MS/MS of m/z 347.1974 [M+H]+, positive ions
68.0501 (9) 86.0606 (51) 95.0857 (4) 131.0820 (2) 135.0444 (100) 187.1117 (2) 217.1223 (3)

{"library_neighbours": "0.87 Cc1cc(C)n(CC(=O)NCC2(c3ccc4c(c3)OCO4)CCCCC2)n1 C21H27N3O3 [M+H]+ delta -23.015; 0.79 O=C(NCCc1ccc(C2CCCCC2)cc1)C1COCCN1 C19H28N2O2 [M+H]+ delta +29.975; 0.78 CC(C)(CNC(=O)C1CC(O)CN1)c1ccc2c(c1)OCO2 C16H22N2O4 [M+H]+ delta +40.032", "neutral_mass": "346.1893", "formula": "C19H26N2O4", "precursor_ion": "C19H27N2O4+", "smiles": "C1(CNC(=O)C2CC(O)CN2)(c2ccc3c(c2)OCO3)CCCCC1", "instrument": "Bruker timsTOF Pro 2", "collision_energy": "40 eV", "ccs": "186.1"}
